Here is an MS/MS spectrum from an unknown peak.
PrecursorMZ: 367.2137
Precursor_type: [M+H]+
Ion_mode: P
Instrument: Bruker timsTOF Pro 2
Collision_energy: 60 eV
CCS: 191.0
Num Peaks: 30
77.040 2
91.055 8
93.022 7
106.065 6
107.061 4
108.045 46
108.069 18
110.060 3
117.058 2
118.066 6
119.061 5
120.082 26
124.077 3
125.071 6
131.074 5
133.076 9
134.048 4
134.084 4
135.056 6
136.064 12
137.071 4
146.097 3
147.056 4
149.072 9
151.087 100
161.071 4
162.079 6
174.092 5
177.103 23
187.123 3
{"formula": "C21H26N4O2", "smiles": "C1(=O)C(N2CCN(c3cc(OC)ccn3)CC2)CCN1c1ccc(C)cc1", "name": "3-[4-(4-methoxypyridin-2-yl)piperazin-1-yl]-1-(4-methylphenyl)pyrrolidin-2-one"}
